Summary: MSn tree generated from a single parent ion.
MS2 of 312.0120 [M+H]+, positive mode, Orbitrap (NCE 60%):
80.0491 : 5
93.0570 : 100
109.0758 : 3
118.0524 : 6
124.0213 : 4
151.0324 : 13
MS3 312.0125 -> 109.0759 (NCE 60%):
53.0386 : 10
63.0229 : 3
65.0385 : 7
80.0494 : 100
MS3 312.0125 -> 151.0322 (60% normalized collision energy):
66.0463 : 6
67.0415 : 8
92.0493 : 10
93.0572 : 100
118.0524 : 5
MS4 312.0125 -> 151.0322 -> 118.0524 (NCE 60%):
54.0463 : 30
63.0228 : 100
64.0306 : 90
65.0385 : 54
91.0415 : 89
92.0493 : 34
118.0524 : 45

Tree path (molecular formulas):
C13H12Cl2N3S+ -(C7H3Cl2NS)-> C6H9N2+
C13H12Cl2N3S+ -(C6H5Cl2N)-> C7H7N2S+ -(HS)-> C7H6N2+
Question: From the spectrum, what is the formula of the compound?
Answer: C13H11Cl2N3S
Question: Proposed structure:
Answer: c1(CNC(=S)Nc2ccc(Cl)cc2Cl)ccncc1
Question: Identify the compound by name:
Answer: 1-(2,4-dichlorophenyl)-3-(pyridin-4-ylmethyl)thiourea
